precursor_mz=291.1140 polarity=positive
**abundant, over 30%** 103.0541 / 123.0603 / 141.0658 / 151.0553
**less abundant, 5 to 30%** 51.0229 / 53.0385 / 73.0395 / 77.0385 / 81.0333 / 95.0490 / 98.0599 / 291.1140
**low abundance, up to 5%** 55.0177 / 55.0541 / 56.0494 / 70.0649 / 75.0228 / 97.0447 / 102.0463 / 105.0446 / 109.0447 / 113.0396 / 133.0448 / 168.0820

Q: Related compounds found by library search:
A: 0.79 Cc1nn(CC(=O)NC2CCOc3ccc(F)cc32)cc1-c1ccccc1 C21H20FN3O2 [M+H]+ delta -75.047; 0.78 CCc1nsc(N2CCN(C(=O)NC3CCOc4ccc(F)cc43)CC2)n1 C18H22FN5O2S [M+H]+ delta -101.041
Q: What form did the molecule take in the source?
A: [M+H]+
Q: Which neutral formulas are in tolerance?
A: C15H15FN2O3 (+0.2 ppm), C12H20Cl2N4 (+0.8 ppm), C11H14N8S (+1.8 ppm), C10H16ClFN6O (+3.1 ppm), C10H15F5N2O2 (+4.7 ppm); 20 CHNOPSFCl formulas within 5 ppm
Q: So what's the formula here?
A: C15H15FN2O3
Q: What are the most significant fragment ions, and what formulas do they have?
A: 151.0553 C9H8FO+; 123.0603 C8H8F+; 103.0541 C8H7+
Q: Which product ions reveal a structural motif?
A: 77.0385 = phenyl
Q: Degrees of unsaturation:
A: 9
Q: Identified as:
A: 1-(6-fluoro-3,4-dihydro-2H-1-benzopyran-4-yl)-3-[(furan-3-yl)methyl]urea
Q: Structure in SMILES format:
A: O=C(NCc1ccoc1)NC1CCOc2ccc(F)cc21
Q: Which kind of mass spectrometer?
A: Orbitrap ID-X, MSn scans merged into one pseudo-MS2
Q: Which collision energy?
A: merged NCE 15/20/40/60
